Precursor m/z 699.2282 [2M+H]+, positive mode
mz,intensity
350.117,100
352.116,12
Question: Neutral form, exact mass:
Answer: 349.1096
Question: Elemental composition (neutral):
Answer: C16H19N3O4S
Question: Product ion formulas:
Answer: 350.117 C16H20N3O4S+
Question: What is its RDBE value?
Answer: 9
Question: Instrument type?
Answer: Bruker timsTOF Pro 2
Question: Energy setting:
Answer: 20 eV
Question: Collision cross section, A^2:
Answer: 247.9
